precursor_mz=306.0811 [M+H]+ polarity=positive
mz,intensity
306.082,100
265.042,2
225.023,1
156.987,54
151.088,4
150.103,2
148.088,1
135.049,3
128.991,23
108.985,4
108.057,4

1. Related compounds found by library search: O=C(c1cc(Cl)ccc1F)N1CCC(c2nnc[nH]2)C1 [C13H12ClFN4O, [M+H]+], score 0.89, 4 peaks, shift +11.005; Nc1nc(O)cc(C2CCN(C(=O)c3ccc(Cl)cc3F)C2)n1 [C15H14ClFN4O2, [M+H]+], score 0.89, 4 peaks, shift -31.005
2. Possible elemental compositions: C8H12F5N5S (+1.5 ppm), C15H13ClFN3O (+2.3 ppm), C9H15ClF3N3O3 (-5.2 ppm), C10H13ClF5N3 (+6.6 ppm); 51 CHNOPSFCl formulas within 10 ppm
3. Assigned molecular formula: C15H13ClFN3O
4. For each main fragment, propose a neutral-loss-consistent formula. 156.987 C7H3ClFO+; 128.991 C6H3ClF+
5. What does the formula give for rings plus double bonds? 10
6. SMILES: O=C(Nc1cnc(CC2CC2)nc1)c1cc(F)ccc1Cl
7. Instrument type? Bruker timsTOF Pro 2
8. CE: 20/40/60 eV combined
9. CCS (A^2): 171.4
